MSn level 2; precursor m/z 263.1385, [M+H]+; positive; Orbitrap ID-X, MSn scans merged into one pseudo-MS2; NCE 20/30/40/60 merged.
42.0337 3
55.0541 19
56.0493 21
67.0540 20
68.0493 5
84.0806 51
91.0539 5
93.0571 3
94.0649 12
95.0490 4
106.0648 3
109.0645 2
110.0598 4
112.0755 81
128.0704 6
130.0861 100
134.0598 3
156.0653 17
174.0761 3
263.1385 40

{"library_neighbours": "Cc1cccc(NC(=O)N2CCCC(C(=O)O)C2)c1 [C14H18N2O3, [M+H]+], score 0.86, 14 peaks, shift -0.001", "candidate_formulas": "C9H19ClN6O (+1.3 ppm), C14H18N2O3 (-2.0 ppm), C9H18F4N2O2 (+3.0 ppm), C7H18N8OS (-4.6 ppm), C14H21ClF2 (+4.7 ppm); 8 CHNOPSFCl formulas within 5 ppm", "formula": "C14H18N2O3", "diagnostic_ions": "84.0806 = tetrahydropyridinium (piperidine type)", "smiles": "Cc1cccc(NC(=O)N2CCC(C(=O)O)CC2)c1"}
